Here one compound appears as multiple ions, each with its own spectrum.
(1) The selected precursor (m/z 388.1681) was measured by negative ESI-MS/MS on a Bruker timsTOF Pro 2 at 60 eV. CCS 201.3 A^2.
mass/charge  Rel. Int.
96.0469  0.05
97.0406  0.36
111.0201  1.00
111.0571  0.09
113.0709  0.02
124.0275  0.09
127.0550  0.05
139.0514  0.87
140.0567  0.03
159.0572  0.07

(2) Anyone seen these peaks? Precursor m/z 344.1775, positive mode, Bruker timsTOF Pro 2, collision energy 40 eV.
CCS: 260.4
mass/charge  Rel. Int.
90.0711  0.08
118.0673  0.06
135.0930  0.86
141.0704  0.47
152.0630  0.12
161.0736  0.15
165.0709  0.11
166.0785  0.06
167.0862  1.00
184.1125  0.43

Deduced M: 343.1699 from 388.1681 as [M+HCOO]-; 343.1702 from 344.1775 as [M+H]+.
Question: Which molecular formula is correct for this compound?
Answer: C19H22FN3O2
Question: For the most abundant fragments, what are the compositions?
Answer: from the [M+H]+ precursor, 184.1125 C13H14N+; 161.0736 C6H10FN2O2+; 152.0630 C7H7FN3+; 141.0704 C11H9+; 135.0930 C5H12FN2O+
Question: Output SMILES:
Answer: CC(NC(=O)NC1CC1c1ccc2ccccc2c1)C(=O)NCCF
